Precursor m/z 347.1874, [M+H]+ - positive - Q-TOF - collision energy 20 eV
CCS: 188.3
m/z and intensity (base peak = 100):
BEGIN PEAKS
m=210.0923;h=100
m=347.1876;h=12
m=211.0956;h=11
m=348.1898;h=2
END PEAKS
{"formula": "C21H22N4O", "smiles": "c1ccccc1N(C)c1ccccc1C(=O)NC1CCc2[nH]ncc2C1"}
